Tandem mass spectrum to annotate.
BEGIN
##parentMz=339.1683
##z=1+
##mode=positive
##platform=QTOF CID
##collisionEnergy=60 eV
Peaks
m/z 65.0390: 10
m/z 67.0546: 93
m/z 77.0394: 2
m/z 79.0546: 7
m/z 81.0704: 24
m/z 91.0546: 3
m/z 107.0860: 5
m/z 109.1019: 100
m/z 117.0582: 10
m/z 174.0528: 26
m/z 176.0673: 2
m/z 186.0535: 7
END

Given [M+H]+, one obtains M = 339.1683 - 1.0073 = 338.1610 Da.
The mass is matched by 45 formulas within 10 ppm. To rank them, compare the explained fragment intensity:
C18H21F3N2O +1.3 ppm, 100%
C16H18N8O +2.0 ppm, 100%
C16H26N4S2 +3.4 ppm, 100%
The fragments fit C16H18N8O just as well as C18H21F3N2O, but the true formula is C18H21F3N2O (+1.3 ppm, RDBE 8).
Reading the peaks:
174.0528 C8H7F3N+, loss of C10H15NO
109.1019 C8H13+, loss of C10H9F3N2O
81.0704 C6H9+, loss of C12H13F3N2O
67.0546 C5H7+, loss of C13H15F3N2O
65.0390 C5H5+, loss of C13H17F3N2O
All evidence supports C18H21F3N2O with the connectivity CC1(C(=O)N2CCc3ncc(C(F)(F)F)cc3C2)CC2CCC1C2.
